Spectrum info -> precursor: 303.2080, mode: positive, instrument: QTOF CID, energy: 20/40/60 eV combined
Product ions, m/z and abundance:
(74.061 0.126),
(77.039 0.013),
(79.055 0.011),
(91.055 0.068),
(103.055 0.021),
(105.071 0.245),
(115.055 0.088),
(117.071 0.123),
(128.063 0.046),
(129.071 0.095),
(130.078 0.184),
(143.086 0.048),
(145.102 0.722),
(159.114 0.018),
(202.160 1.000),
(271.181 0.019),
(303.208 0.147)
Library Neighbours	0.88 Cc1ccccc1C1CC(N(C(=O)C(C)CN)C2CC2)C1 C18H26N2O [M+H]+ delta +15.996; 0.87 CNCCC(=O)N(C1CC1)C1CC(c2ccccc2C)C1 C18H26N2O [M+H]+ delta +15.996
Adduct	[M+H]+
Formula	C18H26N2O2
Precursor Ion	C18H27N2O2+
Fragments	202.160 C14H20N+; 145.102 C11H13+; 130.078 C10H10+; 129.071 C10H9+; 117.071 C9H9+; 115.055 C9H7+; 105.071 C8H9+; 74.061 C3H8NO+
Smiles	c1cccc(C2CC(N(C(=O)C(N)COC)C3CC3)C2)c1C
